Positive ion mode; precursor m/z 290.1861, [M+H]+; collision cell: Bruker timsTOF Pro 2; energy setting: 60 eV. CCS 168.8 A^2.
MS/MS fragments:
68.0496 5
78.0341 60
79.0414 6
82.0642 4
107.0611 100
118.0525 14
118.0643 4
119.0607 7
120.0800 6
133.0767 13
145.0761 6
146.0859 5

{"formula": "C16H23N3O2", "smiles": "O=C(NC1CCN(c2ccccn2)CC1)C1CCCOC1"}
